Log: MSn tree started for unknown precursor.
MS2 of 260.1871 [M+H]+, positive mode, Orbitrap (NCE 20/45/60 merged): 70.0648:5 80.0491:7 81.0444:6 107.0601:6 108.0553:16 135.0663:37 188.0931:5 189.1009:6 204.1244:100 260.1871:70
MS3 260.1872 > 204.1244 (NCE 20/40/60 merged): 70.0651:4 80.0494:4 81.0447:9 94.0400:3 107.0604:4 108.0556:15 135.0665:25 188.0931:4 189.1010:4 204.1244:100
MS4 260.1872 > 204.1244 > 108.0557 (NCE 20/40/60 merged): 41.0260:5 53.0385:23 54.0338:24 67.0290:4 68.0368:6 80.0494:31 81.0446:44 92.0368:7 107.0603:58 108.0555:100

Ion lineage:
C14H22N5+ -(C4H8)-> C10H14N5+
formula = C14H21N5
smiles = CC(C)c1nccc(Nc2cnn(C(C)(C)C)c2)n1
